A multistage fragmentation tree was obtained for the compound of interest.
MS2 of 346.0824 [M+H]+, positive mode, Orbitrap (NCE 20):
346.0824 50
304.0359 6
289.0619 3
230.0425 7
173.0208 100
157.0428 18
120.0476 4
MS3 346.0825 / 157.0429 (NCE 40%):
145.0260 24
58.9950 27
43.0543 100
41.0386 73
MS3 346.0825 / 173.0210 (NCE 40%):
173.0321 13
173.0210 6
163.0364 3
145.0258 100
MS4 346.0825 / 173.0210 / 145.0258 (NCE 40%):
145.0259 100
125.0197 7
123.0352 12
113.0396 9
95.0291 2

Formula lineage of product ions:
C14H15F3N3O2S+, minus C8H6F3NO gives C6H9N2OS+
C14H15F3N3O2S+, minus C6H11N3OS gives C8H4F3O+, minus CO gives C7H4F3+
Give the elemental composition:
C14H14F3N3O2S
Enter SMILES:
CCCSc1nnc(CNC(=O)c2cccc(C(F)(F)F)c2)o1
